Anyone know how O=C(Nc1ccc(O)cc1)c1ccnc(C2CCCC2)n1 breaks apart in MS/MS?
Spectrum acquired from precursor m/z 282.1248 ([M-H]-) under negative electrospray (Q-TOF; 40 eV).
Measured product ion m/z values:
| m/z | rel. int. | ion |
|---|---|---|
| 78.035 | 105 | C5H4N- |
| 93.035 | 64 | C6H5O- |
| 106.030 | 171 | C6H4NO- |
| 107.038 | 764 | C6H5NO- |
| 134.024 | 999 | C7H4NO2- |
| 147.093 | 192 | C9H11N2- |
| 254.130 | 77 | C15H16N3O- |
| 282.125 | 203 | C16H16N3O2- |
Ion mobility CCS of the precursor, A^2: 179.2
